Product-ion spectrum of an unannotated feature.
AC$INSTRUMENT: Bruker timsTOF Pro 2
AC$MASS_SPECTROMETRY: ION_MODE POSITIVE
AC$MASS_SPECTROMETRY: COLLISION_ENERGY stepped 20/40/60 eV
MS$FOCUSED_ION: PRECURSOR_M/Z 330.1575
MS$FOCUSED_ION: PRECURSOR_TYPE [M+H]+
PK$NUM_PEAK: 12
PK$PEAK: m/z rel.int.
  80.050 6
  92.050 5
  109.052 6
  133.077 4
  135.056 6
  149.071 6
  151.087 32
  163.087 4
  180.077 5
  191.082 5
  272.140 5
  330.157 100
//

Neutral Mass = 329.1488
Precursor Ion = C16H20N5O3+
Formula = C16H19N5O3
Rdbe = 10
Smiles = n1cc(C)cc2c1OCCN2C(=O)c1cn(CC2(C)COC2)nn1
Name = 4-{7-methyl-1H,2H,3H-pyrido[2,3-b][1,4]oxazine-1-carbonyl}-1-[(3-methyloxetan-3-yl)methyl]-1H-1,2,3-triazole
